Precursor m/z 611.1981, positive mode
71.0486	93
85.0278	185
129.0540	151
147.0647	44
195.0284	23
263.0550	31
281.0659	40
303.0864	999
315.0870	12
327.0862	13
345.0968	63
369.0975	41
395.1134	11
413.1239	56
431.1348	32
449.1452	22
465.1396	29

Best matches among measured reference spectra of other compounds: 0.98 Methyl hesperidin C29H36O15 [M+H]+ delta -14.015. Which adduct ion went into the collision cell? [M+H]+. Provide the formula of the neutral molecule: C28H34O15. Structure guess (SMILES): COc1ccc(C2CC(=O)c3c(O)cc(OC4OC(COC5OC(C)C(O)C(O)C5O)C(O)C(O)C4O)cc3O2)cc1O. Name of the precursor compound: hesperidin. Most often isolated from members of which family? Rutaceae. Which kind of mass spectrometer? Orbitrap ID-X. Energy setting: NCE 20.
